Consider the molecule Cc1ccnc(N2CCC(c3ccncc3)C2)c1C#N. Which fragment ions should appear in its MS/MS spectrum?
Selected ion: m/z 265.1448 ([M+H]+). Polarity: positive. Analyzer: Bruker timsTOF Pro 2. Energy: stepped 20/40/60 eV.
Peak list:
[
(265.1454 100%)
(146.0718 76%)
(120.0814 65%)
(118.0644 20%)
(132.0814 19%)
(93.0578 10%)
]
